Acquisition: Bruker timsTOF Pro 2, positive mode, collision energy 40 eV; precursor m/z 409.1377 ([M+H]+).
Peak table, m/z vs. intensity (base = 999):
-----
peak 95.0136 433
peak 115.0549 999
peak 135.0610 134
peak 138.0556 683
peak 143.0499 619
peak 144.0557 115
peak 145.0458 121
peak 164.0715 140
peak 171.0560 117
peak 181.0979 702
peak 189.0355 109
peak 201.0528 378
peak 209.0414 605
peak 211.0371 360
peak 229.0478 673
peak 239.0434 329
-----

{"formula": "C20H19F3N2O4", "smiles": "O=C(c1ccco1)N1CCN(C(=O)C2CC2c2ccc(OC(F)(F)F)cc2)CC1"}
